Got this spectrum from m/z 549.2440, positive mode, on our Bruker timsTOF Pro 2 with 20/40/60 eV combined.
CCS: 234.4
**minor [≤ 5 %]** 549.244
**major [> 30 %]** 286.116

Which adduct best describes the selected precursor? [2M+Na]+. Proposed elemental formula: C13H17N3O3. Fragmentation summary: 286.116 C13H17N3NaO3+.
